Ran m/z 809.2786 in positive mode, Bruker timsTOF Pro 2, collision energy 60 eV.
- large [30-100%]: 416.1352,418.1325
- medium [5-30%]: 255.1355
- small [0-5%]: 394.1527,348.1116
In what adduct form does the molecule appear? [2M+Na]+
Proposed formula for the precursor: C38H48Cl2N6NaO8+
Determine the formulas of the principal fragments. 348.1116 C17H19ClN3O3+
m/z 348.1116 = C17H19ClN3O3+
Molecular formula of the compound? C19H24ClN3O4
Elucidated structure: CCOC(=O)NC1CCCN(C(=O)C2CC(=O)N(c3ccc(Cl)cc3)C2)C1
